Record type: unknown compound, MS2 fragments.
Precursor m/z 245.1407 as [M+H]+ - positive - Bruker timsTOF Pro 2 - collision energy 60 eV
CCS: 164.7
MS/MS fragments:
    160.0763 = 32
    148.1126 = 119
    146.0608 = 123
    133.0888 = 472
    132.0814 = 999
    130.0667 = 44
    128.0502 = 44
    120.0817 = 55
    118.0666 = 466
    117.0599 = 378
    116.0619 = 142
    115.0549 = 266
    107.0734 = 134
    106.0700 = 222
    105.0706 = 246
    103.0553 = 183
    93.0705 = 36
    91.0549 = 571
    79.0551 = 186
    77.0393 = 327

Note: [M+H]+ assumed; M = 245.1407 - 1.0073 = 244.1334 Da.
Mass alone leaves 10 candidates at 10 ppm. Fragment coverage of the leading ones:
C10H17FN4O2 -0.5 ppm, 63%
C11H21N2O2P -2.6 ppm, 45%
C13H16N4O +4.1 ppm, 88%
C8H16F4N4 +9.5 ppm, 37%
C10H20N4OS -9.7 ppm, 47%
Since C13H16N4O explains more fragment intensity than any rival, it was chosen (+4.1 ppm, RDBE 8).
Which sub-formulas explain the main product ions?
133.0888 C9H11N+, loss of C4H6N3O
132.0814 C9H10N+, loss of C4H7N3O
118.0666 C8H8N+, loss of C5H9N3O
117.0599 C8H7N+, loss of C5H10N3O
107.0734 C7H9N+, loss of C6H8N3O
105.0706 C8H9+, loss of C5H8N4O
103.0553 C8H7+, loss of C5H10N4O
91.0549 C7H7+, loss of C6H10N4O
77.0393 C6H5+, loss of C7H12N4O; phenyl
Hit: N-(3,4-dimethylphenyl)-2-(1H-1,2,4-triazol-1-yl)propanamide, C13H16N4O, Cc1ccc(NC(=O)C(C)n2cncn2)cc1C
